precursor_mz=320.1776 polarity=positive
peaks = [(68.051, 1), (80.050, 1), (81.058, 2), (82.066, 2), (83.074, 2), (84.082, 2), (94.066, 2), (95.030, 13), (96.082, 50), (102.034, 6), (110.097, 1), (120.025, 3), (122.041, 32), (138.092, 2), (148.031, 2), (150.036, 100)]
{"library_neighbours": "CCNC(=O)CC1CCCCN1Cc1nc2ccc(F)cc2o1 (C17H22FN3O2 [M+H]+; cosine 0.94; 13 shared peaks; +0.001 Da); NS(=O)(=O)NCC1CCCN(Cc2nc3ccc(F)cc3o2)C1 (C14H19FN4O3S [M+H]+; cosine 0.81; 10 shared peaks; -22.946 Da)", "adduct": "[M+H]+", "candidate_formulas": "C17H22FN3O2 (+2.3 ppm), C11H24F3N3O4 (-4.9 ppm), C12H20F3N7 (-9.1 ppm); 23 CHNOPSFCl formulas within 10 ppm", "formula": "C17H22FN3O2", "smiles": "CCNC(=O)CC1CCCCN1Cc1nc2cc(F)ccc2o1", "name": "N-ethyl-2-{1-[(5-fluoro-1,3-benzoxazol-2-yl)methyl]piperidin-2-yl}acetamide", "instrument": "Bruker timsTOF Pro 2", "collision_energy": "60 eV", "ccs": "177.4"}
